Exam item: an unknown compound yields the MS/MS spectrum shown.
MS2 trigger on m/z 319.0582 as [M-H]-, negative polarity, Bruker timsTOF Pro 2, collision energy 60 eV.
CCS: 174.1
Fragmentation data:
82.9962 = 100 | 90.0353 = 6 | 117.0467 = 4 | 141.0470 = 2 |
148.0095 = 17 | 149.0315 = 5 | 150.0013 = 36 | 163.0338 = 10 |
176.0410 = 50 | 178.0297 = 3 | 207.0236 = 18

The [M-H]- assignment implies a neutral mass of 319.0582 + 1.0073 = 320.0655 Da.
We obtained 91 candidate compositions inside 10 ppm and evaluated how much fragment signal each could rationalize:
C13H10F2N6S -0.3 ppm, 100%
C15H16N2O2S2 +0.5 ppm, 100%
C10H8F4N6O2 +3.1 ppm, 100%
C10H17ClN6S2 +3.2 ppm, 100%
C15H16N2O2S2 and C13H10F2N6S tie on the fragments. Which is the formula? C15H16N2O2S2 (+0.5 ppm, RDBE 9).
Annotated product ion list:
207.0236 C9H7N2O2S-, loss of C6H8S
176.0410 C9H8N2S-, loss of C6H7O2S
163.0338 C8H7N2S-, loss of C7H8O2S
150.0013 C7H4NOS-, loss of C8H11NOS
149.0315 C8H7NS-, loss of C7H8NO2S
148.0095 C7H4N2S-, loss of C8H11O2S
82.9962 C4H3S-, loss of C11H12N2O2S
Q: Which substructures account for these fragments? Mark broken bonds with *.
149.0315 *Nc1sc2c(c1*)CCCC2
82.9962 *c1cccs1
Correct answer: CNC(=O)c1c(NC(=O)c2cccs2)sc2c1CCCC2 with formula C15H16N2O2S2
